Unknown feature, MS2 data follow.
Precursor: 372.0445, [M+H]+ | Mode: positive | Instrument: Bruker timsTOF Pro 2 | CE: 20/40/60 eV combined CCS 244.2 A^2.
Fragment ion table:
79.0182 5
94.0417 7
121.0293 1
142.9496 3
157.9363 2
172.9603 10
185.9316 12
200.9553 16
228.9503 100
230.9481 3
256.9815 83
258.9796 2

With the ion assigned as [M+H]+, the free molecule has mass 372.0445 - 1.0073 = 371.0372.
Allowing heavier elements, C15H18BrNO5 fits at +1.0 ppm (RDBE 7).
Fragment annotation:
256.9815 C10H10BrO3+, loss of C5H9NO2
228.9503 C8H6BrO3+, loss of C7H13NO2
200.9553 C7H6BrO2+, loss of C8H13NO3
172.9603 C6H6BrO+, loss of C9H13NO4
79.0182 C5H3O+, loss of C10H16BrNO4
Pieces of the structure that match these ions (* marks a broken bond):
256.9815 *C(=O)c1cc(Br)c(OCC)c(OC)c1
228.9503 *Oc1c(Br)cc(C(*)=O)cc1OC
200.9553 *Oc1c(Br)cc(*)cc1OC
In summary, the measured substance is CCOc1c(Br)cc(C(=O)N(CC(=O)O)C2CC2)cc1OC, of composition C15H18BrNO5.
